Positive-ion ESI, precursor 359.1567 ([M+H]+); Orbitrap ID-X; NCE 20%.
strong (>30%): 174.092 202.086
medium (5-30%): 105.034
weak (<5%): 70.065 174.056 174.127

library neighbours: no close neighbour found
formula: C20H20F2N2O2
precursor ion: C20H21F2N2O2+
fragments: 202.086 C12H12NO2+, 174.092 C11H12NO+, 105.034 C7H5O+
diagnostic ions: 105.034 = benzoyl
name: 1-benzoyl-N-[2-(2,6-difluorophenyl)ethyl]pyrrolidine-2-carboxamide
smiles: O=C(NCCc1c(F)cccc1F)C1CCCN1C(=O)c1ccccc1
